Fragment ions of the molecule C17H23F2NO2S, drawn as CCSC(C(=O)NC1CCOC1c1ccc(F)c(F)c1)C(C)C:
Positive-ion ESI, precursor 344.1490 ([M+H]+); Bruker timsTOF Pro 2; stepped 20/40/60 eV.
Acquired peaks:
[
117.0741 [100] = C6H13S+
127.0362 [16] = C7H5F2+
141.0172 [2]
153.0516 [3] = C9H7F2+
165.0519 [6] = C10H7F2+
170.0783 [4] = C9H10F2N+
182.0784 [24] = C10H10F2N+
183.0665 [12]
200.0889 [42] = C10H12F2NO+
344.1495 [71] = C17H24F2NO2S+
]
CCS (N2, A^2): 177.7
